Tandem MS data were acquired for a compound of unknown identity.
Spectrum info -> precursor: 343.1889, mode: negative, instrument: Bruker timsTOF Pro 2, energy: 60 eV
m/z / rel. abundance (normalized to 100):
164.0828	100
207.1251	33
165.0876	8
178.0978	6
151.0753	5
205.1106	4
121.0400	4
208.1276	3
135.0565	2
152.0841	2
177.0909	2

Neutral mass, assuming [M-H]-: 343.1889 + 1.0073 = 344.1962 Da.
Candidates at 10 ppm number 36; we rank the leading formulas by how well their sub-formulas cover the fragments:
C17H24N6O2 +0.3 ppm, 100%
C14H25FN6O3 -3.0 ppm, 100%
C17H29FN2O2S +8.1 ppm, 100%
C14H28N6O2S -9.5 ppm, 100%
C15H23F3N6 +7.4 ppm, 99%
Candidate C17H24N6O2 preferred (+0.3 ppm, RDBE 9); candidates such as C14H25FN6O3 achieve the same coverage only with more heteroatom kinds.
Working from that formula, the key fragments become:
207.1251 C10H15N4O-, loss of C7H8N2O
205.1106 C10H13N4O-, loss of C7H10N2O
178.0978 C9H12N3O-, loss of C8H11N3O
164.0828 C8H10N3O-, loss of C9H13N3O
121.0400 C6H5N2O-, loss of C11H18N4O
Record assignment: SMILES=CCn1cc(CC(=O)N2CCC(c3cc(O)nc(N(C)C)n3)C2)cn1; formula=C17H24N6O2
